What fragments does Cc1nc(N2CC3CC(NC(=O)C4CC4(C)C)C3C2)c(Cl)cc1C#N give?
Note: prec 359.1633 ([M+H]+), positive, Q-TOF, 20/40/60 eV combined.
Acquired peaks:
359.164|72 263.106|24 246.080|30 168.033|8 97.065|100 79.054|11
Collision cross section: 186.7
